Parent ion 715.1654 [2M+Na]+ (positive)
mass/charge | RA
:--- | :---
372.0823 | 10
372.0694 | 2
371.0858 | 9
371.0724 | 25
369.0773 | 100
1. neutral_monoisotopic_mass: 346.0884
2. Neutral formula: C18H16ClFN2O2
3. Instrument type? Bruker timsTOF Pro 2
4. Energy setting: 20 eV
5. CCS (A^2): 251.7
